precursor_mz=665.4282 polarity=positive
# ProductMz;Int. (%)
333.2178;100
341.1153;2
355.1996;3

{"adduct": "[2M+H]+", "formula": "C19H28N2O3", "precursor_ion": "C38H57N4O6+", "instrument": "Bruker timsTOF Pro 2", "collision_energy": "20 eV", "ccs": "256.1"}
